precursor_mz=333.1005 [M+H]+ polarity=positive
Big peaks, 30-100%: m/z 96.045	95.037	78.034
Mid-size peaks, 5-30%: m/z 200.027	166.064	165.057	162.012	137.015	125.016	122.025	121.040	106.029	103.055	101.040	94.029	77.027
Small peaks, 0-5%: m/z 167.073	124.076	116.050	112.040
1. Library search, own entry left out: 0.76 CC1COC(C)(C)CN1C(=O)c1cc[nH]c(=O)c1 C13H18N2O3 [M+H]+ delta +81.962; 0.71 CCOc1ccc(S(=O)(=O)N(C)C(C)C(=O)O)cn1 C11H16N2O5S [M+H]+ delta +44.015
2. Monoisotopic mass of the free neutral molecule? 332.0928
3. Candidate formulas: C8H19ClFN6O3P (+1.0 ppm), C17H17ClN2O3 (+1.4 ppm), C15H16ClF3N2O (+8.7 ppm), C10H16N6O5S (+8.8 ppm); 81 CHNOPSFCl formulas within 10 ppm
4. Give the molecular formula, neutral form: C17H17ClN2O3
5. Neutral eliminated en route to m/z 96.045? C12H12ClNO2
6. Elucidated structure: C1(C)COC(c2ccccc2Cl)CN1C(=O)c1cc[nH]c(=O)c1
7. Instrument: Bruker timsTOF Pro 2
8. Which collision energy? 60 eV
9. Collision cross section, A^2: 169.8
